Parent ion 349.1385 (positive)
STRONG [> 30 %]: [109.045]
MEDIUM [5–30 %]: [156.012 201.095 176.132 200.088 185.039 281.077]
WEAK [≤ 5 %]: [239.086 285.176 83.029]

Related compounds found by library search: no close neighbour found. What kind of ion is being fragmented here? [M+H]+. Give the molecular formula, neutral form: C18H21FN2O2S. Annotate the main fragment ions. 281.077 C13H14FN2O2S+; 200.088 C13H11FN+; 156.012 C6H6NO2S+; 109.045 C7H6F+. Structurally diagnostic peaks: 109.045 = fluorobenzyl. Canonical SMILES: c1(CNc2ccc(S(=O)(=O)NC3CCCC3)cc2)ccc(F)cc1. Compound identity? N-cyclopentyl-4-{[(4-fluorophenyl)methyl]amino}benzene-1-sulfonamide. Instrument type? Bruker timsTOF Pro 2. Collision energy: 20 eV. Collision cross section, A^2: 175.7.
